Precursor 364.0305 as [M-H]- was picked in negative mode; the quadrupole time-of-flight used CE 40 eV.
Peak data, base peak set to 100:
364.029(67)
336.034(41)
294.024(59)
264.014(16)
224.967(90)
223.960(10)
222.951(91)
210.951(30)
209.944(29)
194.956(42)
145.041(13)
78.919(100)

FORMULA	C15H16BrN3O3
SMILES	c1c(Br)ccc2c1N(C(=O)C1CCN(C(C)=O)C1)CC(=O)N2
